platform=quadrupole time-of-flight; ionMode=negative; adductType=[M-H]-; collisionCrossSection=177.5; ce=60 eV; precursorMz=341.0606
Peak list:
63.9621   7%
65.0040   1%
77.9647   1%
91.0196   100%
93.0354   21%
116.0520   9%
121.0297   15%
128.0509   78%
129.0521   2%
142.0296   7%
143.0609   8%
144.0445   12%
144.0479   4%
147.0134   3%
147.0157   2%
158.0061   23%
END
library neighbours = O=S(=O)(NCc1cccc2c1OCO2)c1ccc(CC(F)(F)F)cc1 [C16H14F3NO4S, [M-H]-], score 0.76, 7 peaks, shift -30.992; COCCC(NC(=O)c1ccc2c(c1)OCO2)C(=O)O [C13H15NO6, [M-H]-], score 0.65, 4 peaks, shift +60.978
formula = C17H14N2O4S
name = N-[(1,3-dioxaindan-4-yl)methyl]quinoline-3-sulfonamide
smiles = O=S(=O)(NCc1cccc2c1OCO2)c1cnc2ccccc2c1
